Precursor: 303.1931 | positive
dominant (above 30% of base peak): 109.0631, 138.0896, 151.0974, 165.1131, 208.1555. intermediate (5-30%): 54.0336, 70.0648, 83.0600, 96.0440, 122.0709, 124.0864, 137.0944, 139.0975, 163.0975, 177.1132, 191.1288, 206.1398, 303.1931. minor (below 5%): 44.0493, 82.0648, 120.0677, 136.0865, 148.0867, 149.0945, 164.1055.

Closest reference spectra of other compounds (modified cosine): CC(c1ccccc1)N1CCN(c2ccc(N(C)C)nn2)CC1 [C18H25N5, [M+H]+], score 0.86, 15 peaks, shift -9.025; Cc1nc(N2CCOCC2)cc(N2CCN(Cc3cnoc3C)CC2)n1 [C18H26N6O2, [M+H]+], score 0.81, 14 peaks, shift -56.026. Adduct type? [M+H]+. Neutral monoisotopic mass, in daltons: 302.1855. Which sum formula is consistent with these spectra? C15H22N6O. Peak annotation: 208.1555 C10H18N5+; 165.1131 C8H13N4+; 151.0974 C7H11N4+; 138.0896 C6H10N4+; 109.0631 C5H7N3+. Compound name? N,N-dimethyl-6-{4-[(5-methyl-1,2-oxazol-4-yl)methyl]piperazin-1-yl}pyridazin-3-amine. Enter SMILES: Cc1oncc1CN1CCN(c2ccc(N(C)C)nn2)CC1. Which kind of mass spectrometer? Orbitrap ID-X. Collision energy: NCE 45%.
